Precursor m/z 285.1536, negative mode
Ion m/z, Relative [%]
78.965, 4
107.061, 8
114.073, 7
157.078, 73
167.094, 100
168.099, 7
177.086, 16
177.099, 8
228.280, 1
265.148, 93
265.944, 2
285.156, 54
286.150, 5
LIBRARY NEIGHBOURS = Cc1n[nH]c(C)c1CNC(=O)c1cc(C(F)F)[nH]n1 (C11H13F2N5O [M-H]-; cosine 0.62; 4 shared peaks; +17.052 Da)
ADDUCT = [M-H]-
NEUTRAL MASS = 286.1605
CANDIDATE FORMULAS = C13H20F2N4O (+1.3 ppm), C13H23FN4S (-6.5 ppm), C8H23FN6O2S (+7.5 ppm); 12 CHNOPSFCl formulas within 10 ppm
FORMULA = C13H20F2N4O
FRAGMENTS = 265.148 C13H18FN4O-, 177.086 C7H11F2N2O-, 167.094 C7H11N4O-
GROUPS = urea; pyrazole
SMILES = Cn1cc(CCNC(=O)NC2CCC(F)(F)CC2)cn1
INSTRUMENT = Bruker timsTOF Pro 2
COLLISION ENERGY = stepped 20/40/60 eV
CCS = 167.0
